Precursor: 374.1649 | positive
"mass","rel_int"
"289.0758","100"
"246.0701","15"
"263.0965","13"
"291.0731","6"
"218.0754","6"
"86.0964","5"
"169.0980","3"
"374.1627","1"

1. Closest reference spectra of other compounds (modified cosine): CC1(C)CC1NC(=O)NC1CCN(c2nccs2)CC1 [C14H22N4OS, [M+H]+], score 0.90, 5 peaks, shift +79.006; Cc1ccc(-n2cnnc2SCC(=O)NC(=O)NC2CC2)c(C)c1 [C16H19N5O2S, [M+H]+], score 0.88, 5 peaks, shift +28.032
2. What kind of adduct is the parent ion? [M+H]+
3. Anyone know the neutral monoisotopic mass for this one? 373.1572
4. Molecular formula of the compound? C18H23N5O2S
5. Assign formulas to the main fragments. 289.0758 C13H13N4O2S+, 263.0965 C12H15N4OS+, 246.0701 C12H12N3OS+, 218.0754 C11H12N3S+, 86.0964 C5H12N+
6. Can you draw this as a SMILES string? CCc1ccc(-c2nnc(SCC(=O)NC(=O)NC3CCCC3)[nH]2)cc1
7. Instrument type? Bruker timsTOF Pro 2
8. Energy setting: 20 eV
9. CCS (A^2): 197.9
